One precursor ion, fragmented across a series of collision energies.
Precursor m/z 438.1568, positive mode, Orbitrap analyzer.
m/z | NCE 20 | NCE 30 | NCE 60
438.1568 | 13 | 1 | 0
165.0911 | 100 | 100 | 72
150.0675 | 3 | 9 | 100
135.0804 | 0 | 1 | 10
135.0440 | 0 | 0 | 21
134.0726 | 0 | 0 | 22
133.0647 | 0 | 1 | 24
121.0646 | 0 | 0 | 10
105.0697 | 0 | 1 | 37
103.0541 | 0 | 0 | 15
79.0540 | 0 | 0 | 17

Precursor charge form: [M+H]+
Peak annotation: 165.0911 C10H13O2+; 135.0440 C8H7O2+; 133.0647 C9H9O+; 121.0646 C8H9O+; 105.0697 C8H9+; 103.0541 C8H7+; 79.0540 C6H7+
Formula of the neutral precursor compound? C22H20FN5O4
Give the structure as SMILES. COc1ccc(CCNc2ncc3c(=O)n(-c4cccc(F)c4)c(=O)[nH]c3n2)cc1OC
